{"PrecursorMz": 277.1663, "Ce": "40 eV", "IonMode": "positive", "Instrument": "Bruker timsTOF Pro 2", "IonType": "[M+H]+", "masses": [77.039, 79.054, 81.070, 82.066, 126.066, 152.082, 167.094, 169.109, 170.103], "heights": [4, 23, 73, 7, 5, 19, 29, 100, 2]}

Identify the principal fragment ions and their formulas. 169.109 C7H13N4O+; 167.094 C7H11N4O+; 81.070 C6H9+
What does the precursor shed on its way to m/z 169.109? C7H8O
Which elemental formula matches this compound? C14H20N4O2
Structure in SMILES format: O=C(C1CC2CC2C1)N1CCC(c2nc(=O)[nH][nH]2)CC1
